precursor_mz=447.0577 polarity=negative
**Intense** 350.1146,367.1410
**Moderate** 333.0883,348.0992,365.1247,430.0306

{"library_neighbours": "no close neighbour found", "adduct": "[M-H]-", "neutral_mass": "448.0663", "formula": "C20H16N8Se", "fragments": "430.0306 C20H12N7Se-", "smiles": "N=C(N)c1ccc2nc(-c3ccc(-c4nc5ccc(C(=N)N)cc5[nH]4)[se]3)[nH]c2c1", "instrument": "Orbitrap ID-X", "collision_energy": "NCE 60"}
